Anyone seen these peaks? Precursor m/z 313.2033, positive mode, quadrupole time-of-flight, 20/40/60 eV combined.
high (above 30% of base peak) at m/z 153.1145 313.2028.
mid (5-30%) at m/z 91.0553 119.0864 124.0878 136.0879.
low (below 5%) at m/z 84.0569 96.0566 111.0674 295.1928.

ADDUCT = [M+H]+
FRAGMENTS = 295.1928 C18H23N4+, 153.1145 C7H13N4+, 136.0879 C7H10N3+, 124.0878 C6H10N3+, 119.0864 C9H11+, 84.0569 C3H6N3+
NEUTRAL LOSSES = H2O (water) to 295.1928
FORMULA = C18H24N4O
GROUPS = amide, benzene ring
SMILES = CC(C)(CC(=O)NCCc1nncn1C1CC1)c1ccccc1
